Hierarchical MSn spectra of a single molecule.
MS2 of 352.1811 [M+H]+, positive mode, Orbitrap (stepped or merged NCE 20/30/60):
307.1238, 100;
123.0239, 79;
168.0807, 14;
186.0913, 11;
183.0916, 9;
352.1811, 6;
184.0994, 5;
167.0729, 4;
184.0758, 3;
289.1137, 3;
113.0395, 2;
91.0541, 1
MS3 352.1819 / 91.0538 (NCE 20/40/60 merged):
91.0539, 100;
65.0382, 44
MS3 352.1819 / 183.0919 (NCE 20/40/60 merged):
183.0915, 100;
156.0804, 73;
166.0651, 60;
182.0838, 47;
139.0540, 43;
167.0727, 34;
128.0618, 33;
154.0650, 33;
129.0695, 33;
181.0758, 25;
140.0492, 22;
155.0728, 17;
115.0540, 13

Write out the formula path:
C21H23FN3O+, minus C9H12FNO gives C12H11N2+
Question: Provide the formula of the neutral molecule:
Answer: C21H22FN3O
Question: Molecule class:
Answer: Indoles and derivatives / Carbazoles
Question: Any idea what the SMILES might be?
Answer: CN(C)C1CCc2[nH]c3ccc(NC(=O)c4ccc(F)cc4)cc3c2C1
